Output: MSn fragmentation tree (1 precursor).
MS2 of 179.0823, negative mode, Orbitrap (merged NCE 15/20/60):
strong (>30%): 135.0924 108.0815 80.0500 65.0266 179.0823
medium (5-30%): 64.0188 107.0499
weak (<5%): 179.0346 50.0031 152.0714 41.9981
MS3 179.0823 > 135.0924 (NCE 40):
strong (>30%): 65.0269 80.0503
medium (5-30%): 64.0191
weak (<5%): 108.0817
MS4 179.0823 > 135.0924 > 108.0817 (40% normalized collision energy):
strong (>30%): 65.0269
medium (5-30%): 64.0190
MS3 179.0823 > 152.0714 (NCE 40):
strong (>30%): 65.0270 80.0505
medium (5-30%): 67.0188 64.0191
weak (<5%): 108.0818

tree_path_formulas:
C9H11N2O2- -(CO2)-> C8H11N2- -(CHN)-> C7H10N-
C9H11N2O2- -(CHN)-> C8H10NO2-
adduct	[M-H]-
formula	C9H12N2O2
smiles	C1CCC1c1cnn(C)c1C(=O)O
